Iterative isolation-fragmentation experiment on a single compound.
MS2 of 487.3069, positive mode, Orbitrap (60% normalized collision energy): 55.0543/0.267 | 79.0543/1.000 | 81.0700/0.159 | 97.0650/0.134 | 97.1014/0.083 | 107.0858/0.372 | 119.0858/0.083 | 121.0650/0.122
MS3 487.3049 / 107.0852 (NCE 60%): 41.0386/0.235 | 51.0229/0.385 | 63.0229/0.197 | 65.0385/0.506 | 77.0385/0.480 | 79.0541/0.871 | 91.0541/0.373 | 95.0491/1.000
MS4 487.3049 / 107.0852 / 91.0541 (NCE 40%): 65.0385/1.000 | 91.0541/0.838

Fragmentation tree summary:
C29H43O6+, minus C21H32O6 gives C8H11+, minus CH4 gives C7H7+
Adduct: [M+H]+
Formula: C29H42O6
Class: Steroids and steroid derivatives / Pregnane steroids
Smiles: CC12CCC(=O)C=C1CCC1C2C(O)CC2(C)C1CCC2(O)C(=O)COC(=O)CCC1CCCC1
Name: Hydrocortisone cypionate
